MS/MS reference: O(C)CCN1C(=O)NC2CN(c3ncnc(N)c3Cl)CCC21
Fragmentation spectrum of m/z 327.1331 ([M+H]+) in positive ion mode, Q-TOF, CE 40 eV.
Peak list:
minor (≤ 5 %): 139.0872 [C7H11N2O+] 145.0278 [C4H6ClN4+] 173.0833 181.0297 182.0486 [C8H9ClN3+] 197.0596. intermediate (5–30 %): 151.0871 [C8H11N2O+] 157.0285 183.0443 252.0654 [C10H11ClN5O+] 295.1081 [C12H16ClN6O+]. dominant (> 30 %): 209.0596 [C9H10ClN4+].
CCS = 164.9
